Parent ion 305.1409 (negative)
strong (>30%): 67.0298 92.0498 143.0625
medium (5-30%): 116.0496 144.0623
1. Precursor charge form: [M-H]-
2. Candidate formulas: C18H18N4O (+0.4 ppm), C18H26S2 (+1.9 ppm), C8H19FN10S (-5.6 ppm), C14H26O5S (-6.3 ppm), C11H23N4O4P (+8.1 ppm); 28 CHNOPSFCl formulas within 10 ppm
3. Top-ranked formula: C18H18N4O
4. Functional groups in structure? amide; benzene ring; pyridine; imidazole
5. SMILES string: Cc1ccc(C(=O)NC(C)c2ccc(-n3ccnc3)cc2)cn1
6. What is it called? N-{1-[4-(1H-imidazol-1-yl)phenyl]ethyl}-6-methylpyridine-3-carboxamide
7. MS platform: Bruker timsTOF Pro 2
8. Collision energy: 60 eV
9. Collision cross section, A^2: 183.3
